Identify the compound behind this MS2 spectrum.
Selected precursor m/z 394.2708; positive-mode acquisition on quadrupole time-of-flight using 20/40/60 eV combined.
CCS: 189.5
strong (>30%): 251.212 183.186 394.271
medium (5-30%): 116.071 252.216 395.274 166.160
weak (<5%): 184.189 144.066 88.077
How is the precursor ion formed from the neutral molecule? [M+H]+
What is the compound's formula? C21H35N3O4
Structural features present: amide; methoxy; piperidine
Propose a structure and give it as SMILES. COCC(=O)NC(C)C(=O)N1CCCC(C2CCN(C(=O)C3CC3)CC2)CC1
Identity: N-{1-[4-(1-cyclopropanecarbonylpiperidin-4-yl)azepan-1-yl]-1-oxopropan-2-yl}-2-methoxyacetamide
